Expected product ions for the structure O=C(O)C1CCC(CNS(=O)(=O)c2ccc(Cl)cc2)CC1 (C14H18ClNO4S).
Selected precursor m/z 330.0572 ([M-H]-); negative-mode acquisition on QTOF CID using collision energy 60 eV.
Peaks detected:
strong (>30%): 79.982 111.001 126.012 189.973
medium (5-30%): 61.971 77.966 126.996 156.102 174.963
weak (<5%): 63.963 64.972 78.974 113.003 127.021 139.992
CCS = 178.6
